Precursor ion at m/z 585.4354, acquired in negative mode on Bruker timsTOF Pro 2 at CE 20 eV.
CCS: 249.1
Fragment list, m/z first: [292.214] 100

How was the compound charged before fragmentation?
[2M-H]-
Mass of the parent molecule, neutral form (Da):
293.2216
What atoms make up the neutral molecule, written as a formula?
C15H27N5O
